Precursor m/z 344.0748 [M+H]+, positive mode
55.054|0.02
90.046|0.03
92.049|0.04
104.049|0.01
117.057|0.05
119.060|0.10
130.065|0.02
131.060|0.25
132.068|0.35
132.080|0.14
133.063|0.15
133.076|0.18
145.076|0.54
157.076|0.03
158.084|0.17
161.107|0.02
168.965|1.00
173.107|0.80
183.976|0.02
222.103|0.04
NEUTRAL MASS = 343.0684
FORMULA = C17H18BrN3
GROUPS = aniline nitrogen; benzene ring; imidazole; aryl bromide
SMILES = CCCn1c(CNc2ccc(Br)cc2)nc2ccccc21
INSTRUMENT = Orbitrap ID-X
COLLISION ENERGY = NCE 60%
